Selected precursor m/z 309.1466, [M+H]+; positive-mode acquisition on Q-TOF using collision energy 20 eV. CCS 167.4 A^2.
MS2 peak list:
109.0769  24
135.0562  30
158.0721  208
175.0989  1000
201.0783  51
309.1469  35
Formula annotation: C16H16N6O
Groups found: urea, benzene ring, pyridine
Annotated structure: O=C(NCc1cccnc1)NCc1nc(-c2ccccc2)n[nH]1
